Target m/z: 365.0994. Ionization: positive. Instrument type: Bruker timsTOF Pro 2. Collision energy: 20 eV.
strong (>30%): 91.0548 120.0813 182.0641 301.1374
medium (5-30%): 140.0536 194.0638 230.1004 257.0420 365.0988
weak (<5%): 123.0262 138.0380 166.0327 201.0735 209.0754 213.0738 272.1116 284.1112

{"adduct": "[M+H]+", "formula": "C17H20N2O3S2", "smiles": "O=C(CCNS(=O)(=O)Cc1ccccc1)N1CCc2sccc2C1"}
